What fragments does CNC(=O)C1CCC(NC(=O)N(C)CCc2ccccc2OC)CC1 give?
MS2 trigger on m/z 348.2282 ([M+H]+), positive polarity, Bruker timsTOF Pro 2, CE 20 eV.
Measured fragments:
[135.0812,38] C9H11O+;
[140.1080,2] C8H14NO+;
[166.1231,100] C10H16NO+;
[192.1026,5] C11H14NO2+;
[348.2290,18] C19H30N3O3+
CCS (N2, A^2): 190.3
